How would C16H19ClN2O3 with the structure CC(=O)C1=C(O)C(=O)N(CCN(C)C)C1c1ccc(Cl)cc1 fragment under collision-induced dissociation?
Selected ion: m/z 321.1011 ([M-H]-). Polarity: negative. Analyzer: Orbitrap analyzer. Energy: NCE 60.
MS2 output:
s, >30%: 146.9601 151.0311 [C9H8Cl-] 164.0026 [C9H5ClO-] 165.0103 179.0257 233.9954 [C11H5ClNO3-] | m, 5-30%: 137.0158 [C8H6Cl-]
